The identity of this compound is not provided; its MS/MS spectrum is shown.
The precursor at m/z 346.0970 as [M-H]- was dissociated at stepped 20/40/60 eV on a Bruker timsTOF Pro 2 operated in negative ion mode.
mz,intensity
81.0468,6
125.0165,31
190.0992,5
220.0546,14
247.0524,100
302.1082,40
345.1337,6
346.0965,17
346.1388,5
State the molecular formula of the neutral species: C17H18ClN3O3
Canonical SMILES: Cn1ncc(C(=O)O)c1C(=O)N(Cc1ccccc1Cl)CC1CC1
What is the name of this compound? 5-{[(2-chlorophenyl)methyl](cyclopropylmethyl)carbamoyl}-1-methyl-1H-pyrazole-4-carboxylic acid
